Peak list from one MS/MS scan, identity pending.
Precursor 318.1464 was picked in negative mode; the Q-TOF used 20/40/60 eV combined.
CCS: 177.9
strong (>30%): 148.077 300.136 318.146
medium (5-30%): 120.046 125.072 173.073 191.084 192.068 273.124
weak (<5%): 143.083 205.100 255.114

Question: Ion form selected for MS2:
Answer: [M-H]-
Question: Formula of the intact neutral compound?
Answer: C16H21N3O4
Question: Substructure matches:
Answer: amide; alcohol; pyridine; piperidine
Question: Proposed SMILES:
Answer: NC(=O)C1(O)CCCN(C(=O)c2cc3c([nH]c2=O)CCCC3)C1
